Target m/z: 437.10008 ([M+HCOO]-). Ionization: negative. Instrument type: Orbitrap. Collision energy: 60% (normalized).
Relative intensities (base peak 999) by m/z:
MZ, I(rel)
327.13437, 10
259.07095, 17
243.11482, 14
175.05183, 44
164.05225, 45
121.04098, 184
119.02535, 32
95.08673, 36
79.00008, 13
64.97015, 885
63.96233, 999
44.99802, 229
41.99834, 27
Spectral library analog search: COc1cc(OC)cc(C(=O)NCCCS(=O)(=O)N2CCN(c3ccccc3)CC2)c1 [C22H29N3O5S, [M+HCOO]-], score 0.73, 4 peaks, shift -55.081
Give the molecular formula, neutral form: C16H19F3N2O4S
Composition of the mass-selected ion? C17H20F3N2O6S-
Functional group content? amide, sulfone, pyridine, trifluoromethyl
Write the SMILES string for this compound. O=C(NCc1ccc(OCC(F)(F)F)nc1)C1CC12CCS(=O)(=O)CC2
